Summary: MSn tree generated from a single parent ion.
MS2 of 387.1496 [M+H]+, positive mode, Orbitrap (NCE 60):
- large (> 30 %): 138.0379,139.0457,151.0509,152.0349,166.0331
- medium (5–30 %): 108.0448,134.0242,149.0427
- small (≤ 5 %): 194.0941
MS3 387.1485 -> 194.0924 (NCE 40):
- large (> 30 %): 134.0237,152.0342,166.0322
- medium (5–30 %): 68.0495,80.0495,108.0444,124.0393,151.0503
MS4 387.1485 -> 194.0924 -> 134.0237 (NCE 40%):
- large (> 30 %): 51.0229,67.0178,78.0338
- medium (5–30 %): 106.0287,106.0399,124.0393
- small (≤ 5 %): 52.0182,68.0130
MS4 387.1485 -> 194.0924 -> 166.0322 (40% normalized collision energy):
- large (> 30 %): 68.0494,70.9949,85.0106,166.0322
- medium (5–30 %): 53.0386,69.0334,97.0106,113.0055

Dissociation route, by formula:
C19H23N4O3S+ -(C10H11NOS)-> C9H12N3O2+ -(C2H8N2)-> C7H4NO2+
- Molecular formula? C19H22N4O3S
- Translate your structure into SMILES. Cc1nc(C2CCC2)sc1CC(=O)N1CC2CC1C2c1ocnc1C(N)=O
